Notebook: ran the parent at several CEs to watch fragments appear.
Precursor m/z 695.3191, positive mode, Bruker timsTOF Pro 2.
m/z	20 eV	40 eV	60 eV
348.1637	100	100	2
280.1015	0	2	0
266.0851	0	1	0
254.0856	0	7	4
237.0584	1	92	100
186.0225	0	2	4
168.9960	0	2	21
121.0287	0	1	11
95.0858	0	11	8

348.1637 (C19H26NO3S+) rules the low-energy spectrum, and 237.0584 (C12H13O3S+) rules the high-energy one.
What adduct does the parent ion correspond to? [2M+H]+
Fragmentation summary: 348.1637 C19H26NO3S+; 237.0584 C12H13O3S+; 168.9960 C7H5O3S+; 95.0858 C7H11+
What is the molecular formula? C19H25NO3S
Resolved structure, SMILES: O=C(NCC1(C2CC2)CC1)c1ccc(S(=O)(=O)C2CCCC2)cc1
